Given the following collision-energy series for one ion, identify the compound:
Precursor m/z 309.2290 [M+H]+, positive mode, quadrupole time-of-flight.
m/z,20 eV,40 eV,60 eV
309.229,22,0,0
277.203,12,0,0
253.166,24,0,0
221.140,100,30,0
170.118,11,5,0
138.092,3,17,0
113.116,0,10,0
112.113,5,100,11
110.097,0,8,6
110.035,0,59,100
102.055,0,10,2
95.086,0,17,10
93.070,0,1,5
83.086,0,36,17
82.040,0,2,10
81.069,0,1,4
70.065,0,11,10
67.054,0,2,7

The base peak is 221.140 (C11H17N4O+) when the collision energy is low and 110.035 (C4H4N3O+) when it is high.
{"fragments": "277.203 C15H25N4O+, 253.166 C12H21N4O2+, 221.140 C11H17N4O+, 170.118 C9H16NO2+, 138.092 C8H12NO+, 112.113 C7H14N+, 110.035 C4H4N3O+, 95.086 C7H11+", "formula": "C16H28N4O2", "smiles": "N1(C(=O)Nc2cnn(C(C)(C)C)c2)CCCC(C)(OC)CC1", "name": "N-(1-tert-butyl-1H-pyrazol-4-yl)-4-methoxy-4-methylazepane-1-carboxamide"}
